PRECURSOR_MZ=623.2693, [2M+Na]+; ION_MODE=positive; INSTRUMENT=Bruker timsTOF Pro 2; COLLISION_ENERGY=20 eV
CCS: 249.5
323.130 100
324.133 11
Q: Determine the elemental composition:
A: C13H18F2N4O2
